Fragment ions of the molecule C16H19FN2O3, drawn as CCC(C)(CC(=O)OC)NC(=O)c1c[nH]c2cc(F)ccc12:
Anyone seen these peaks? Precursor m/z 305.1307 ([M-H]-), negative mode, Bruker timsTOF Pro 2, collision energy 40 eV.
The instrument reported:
{134.0412:100% = C8H5FN-, 159.0371:13% = C9H4FN2-, 177.0467:40% = C9H6FN2O-, 231.0946:4% = C13H12FN2O-}
Collision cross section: 172.2
